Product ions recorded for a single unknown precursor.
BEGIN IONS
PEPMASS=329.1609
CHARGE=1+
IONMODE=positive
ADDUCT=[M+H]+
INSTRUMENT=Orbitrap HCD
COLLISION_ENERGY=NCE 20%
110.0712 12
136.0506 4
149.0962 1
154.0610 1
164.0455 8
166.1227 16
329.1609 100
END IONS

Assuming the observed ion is [M+H]+, M is 329.1609 - 1.0073 = 328.1536 Da.
Got 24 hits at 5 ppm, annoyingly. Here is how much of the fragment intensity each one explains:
C17H20N4O3 +0.3 ppm, 100%
C12H21ClN8O +2.9 ppm, 100%
C14H21FN4O4 -3.2 ppm, 100%
Tied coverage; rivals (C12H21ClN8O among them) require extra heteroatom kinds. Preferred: C17H20N4O3, +0.3 ppm, RDBE 10.
MS2 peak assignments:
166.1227 C10H16NO+, loss of C7H5N3O2
164.0455 C7H6N3O2+, loss of C10H15NO
136.0506 C6H6N3O+, loss of C11H15NO2
110.0712 C5H8N3+, loss of C12H13NO3; histidine immonium
Bond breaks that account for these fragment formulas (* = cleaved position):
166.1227 *N(*)CCCc1cccc(OC)c1
164.0455 *C(=O)NC(Cc1cnc[nH]1)C(*)=O
110.0712 *NC(*)Cc1cnc[nH]1
What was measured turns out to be c1nc[nH]c1CC1NC(=O)N(CCCc2cccc(OC)c2)C1=O, i.e. C17H20N4O3.
